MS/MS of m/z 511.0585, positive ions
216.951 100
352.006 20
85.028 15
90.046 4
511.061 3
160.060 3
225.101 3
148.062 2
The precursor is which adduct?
[M+H]+
Suggest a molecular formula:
C18H19IN6O4
Can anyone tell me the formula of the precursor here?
C18H20IN6O4+
Assigned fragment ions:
352.006 C12H11IN5+; 216.951 C7H6I+; 85.028 C4H5O2+
SMILES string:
CNC(=O)C1OC(n2cnc3c(NCc4cccc(I)c4)ncnc32)C(O)C1O
Can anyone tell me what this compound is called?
Ib-meca
Instrument:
Orbitrap ID-X
Which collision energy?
stepped or merged NCE 20/30/60
